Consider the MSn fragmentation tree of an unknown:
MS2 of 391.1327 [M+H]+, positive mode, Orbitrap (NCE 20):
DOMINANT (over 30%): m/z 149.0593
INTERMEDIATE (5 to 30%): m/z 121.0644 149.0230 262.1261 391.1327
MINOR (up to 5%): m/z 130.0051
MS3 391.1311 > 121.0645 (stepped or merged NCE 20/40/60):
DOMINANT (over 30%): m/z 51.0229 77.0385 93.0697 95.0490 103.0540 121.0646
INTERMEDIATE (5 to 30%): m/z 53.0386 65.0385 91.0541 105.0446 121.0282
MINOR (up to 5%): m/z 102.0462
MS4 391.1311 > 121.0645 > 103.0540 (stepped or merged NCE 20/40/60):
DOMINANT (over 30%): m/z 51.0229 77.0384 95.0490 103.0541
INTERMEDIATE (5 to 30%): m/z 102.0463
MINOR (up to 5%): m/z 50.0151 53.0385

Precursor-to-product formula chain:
C19H23N2O5S+ -(C11H14N2O4S)-> C8H9O+ -(H2O)-> C8H7+
{"formula": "C19H22N2O5S", "smiles": "CCOc1ccccc1C(=O)Nc1cc(N2CCCS2(=O)=O)ccc1OC"}
